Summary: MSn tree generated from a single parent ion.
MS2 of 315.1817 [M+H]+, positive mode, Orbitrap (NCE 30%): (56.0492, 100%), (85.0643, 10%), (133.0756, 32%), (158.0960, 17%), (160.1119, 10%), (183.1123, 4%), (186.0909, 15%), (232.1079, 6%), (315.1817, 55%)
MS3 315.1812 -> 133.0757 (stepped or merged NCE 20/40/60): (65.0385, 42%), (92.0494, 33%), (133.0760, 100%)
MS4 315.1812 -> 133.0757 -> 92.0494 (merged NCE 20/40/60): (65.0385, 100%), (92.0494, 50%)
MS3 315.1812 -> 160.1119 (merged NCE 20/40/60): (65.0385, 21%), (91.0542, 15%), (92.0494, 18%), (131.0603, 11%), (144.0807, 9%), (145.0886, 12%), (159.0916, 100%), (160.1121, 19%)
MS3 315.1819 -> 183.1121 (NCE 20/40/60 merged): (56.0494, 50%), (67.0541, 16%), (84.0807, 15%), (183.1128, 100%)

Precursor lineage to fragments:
C17H23N4O2+ -(C9H14N2O2)-> C8H9N2+ -(C2H3N)-> C6H6N+
C17H23N4O2+ -(C8H8N2)-> C9H15N2O2+
Q: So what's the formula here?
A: C17H22N4O2
Q: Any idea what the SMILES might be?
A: c1cccc2c1nc(C)n2C1CN(C(=O)NCC2CCCO2)C1
